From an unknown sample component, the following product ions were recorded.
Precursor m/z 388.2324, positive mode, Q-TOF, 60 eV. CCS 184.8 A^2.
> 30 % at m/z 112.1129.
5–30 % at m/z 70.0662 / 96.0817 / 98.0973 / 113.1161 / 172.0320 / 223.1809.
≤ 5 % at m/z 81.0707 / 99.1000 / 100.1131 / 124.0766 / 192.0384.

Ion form [M+H]+; neutral M computed as 388.2324 - 1.0073 = 387.2251.
Accurate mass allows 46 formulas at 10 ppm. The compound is C18H28F3N5O (+1.4 ppm, 6 rings plus double bonds).
Explained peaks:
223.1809 C13H23N2O+, loss of C5H6F3N3
172.0320 C6H4F2N3O+, loss of C12H25FN2
112.1129 C7H14N+, loss of C11H15F3N4O
98.0973 C6H12N+, loss of C12H17F3N4O
96.0817 C6H10N+, loss of C12H19F3N4O
Give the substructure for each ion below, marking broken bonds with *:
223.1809 *C(=O)N1CCCC(CN2CCC(C)CC2)C1
112.1129 *CN1CCC(C)CC1
98.0973 *N1CCC(C)CC1
96.0817 *N1CCC(C)CC1
The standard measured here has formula C18H28F3N5O and structure CC1CCN(CC2CCCN(C(=O)Nc3cnn(C)c3C(F)(F)F)C2)CC1.
